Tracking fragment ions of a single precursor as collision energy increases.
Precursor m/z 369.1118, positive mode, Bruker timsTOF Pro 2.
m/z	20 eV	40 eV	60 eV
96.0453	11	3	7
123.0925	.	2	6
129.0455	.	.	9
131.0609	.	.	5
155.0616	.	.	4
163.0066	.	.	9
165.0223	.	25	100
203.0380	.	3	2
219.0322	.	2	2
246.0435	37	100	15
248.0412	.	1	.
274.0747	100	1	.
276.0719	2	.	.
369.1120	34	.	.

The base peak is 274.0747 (C14H13ClN3O+) when the collision energy is low and 165.0223 (C8H6ClN2+) when it is high.
{"adduct": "[M+H]+", "formula": "C19H17ClN4O2", "smiles": "CCN(C(=O)C1CC(=O)N(c2ccc(C#N)c(Cl)c2)C1)c1ccncc1"}
